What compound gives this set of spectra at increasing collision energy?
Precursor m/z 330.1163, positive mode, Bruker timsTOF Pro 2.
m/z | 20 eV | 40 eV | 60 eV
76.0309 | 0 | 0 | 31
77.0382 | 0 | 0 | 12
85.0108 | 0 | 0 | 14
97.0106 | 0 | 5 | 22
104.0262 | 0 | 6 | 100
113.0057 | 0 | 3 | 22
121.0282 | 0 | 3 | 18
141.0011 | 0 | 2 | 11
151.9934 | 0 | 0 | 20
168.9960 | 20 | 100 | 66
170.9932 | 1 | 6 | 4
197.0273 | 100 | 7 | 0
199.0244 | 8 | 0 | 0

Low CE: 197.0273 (C9H9O3S+) most intense. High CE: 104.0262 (C7H4O+) most intense.
What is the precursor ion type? [M+H]+. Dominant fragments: 197.0273 C9H9O3S+; 168.9960 C7H5O3S+; 151.9934 C7H4O2S+; 141.0011 C6H5O2S+; 113.0057 C5H5OS+; 104.0262 C7H4O+; 97.0106 C5H5S+; 77.0382 C6H5+. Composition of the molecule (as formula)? C18H19NO3S. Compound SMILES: CCS(=O)(=O)c1ccccc1C(=O)Nc1ccc2c(c1)CCC2.
